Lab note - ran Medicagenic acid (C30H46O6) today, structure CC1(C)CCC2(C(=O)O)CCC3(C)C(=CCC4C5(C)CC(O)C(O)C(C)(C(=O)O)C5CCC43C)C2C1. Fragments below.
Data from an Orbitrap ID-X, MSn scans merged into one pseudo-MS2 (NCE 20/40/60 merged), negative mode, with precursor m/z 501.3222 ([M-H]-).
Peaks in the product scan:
75.008 = 18 / 161.097 = 3 / 175.113 = 5 / 363.269 = 2 / 393.316 = 2 / 405.280 = 2 / 409.275 = 70 / 421.275 = 5 / 421.311 = 11 / 425.306 = 68 / 437.306 = 56 / 439.322 = 54 / 455.316 = 7 / 465.302 = 2 / 483.312 = 16 / 501.322 = 100
